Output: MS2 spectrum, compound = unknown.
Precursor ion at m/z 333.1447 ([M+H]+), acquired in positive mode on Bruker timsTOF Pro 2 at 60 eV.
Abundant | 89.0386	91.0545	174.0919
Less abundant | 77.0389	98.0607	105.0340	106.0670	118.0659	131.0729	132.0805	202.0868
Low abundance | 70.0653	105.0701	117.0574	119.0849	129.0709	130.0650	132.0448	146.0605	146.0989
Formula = C17H20N2O5
Smiles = O=C(O)C1COCCN1C(=O)c1ccc(CN2CCCC2=O)cc1
